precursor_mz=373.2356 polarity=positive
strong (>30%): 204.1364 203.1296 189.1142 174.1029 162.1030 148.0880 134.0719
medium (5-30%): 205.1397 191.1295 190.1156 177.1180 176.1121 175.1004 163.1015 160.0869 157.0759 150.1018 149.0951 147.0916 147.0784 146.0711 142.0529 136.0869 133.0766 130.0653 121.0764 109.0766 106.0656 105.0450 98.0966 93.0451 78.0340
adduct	[M+H]+
formula	C19H28N6O2
rdbe	9
smiles	Cc1cc(CN(C)C(=O)c2nc(C)c(C)c(N3CCC(N(C)C)C3)n2)no1
instrument	Bruker timsTOF Pro 2
collision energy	60 eV
ccs	186.8
